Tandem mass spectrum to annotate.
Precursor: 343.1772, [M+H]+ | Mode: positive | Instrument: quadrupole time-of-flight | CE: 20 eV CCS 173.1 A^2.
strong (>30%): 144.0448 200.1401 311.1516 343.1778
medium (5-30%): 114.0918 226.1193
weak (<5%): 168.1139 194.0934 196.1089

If [M+H]+ is correct, the neutral compound is 343.1772 - 1.0073 = 342.1699 Da.
How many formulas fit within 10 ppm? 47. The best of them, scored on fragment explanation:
C11H22N10OS +0.1 ppm, 100%
C18H22N4O3 +2.1 ppm, 100%
C12H23N8O2P +5.2 ppm, 100%
C11H19FN10O2 +6.7 ppm, 100%
Candidate C18H22N4O3 preferred (+2.1 ppm, RDBE 10); candidates such as C11H22N10OS achieve the same coverage only with more heteroatom kinds.
Fragments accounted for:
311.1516 C17H19N4O2+, loss of methanol (CH4O)
226.1193 C10H16N3O3+, loss of C8H7N
200.1401 C9H18N3O2+, loss of C9H5NO
168.1139 C8H14N3O+, loss of C10H9NO2
144.0448 C9H6NO+, loss of C9H17N3O2
114.0918 C6H12NO+, loss of C12H11N3O2
Portions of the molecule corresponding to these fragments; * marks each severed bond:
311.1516 *CCN1C(=O)NC2CN(C(=O)c3cc4ccccc4[nH]3)CCC21
226.1193 *C(=O)N1CCC2C(C1)NC(=O)N2CCOC
200.1401 *N1CCC2C(C1)NC(=O)N2CCOC
168.1139 *CCN1C(=O)NC2CN(*)CCC21
Note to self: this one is COCCN1C(=O)NC2CN(C(=O)c3cc4ccccc4[nH]3)CCC21, C18H22N4O3.
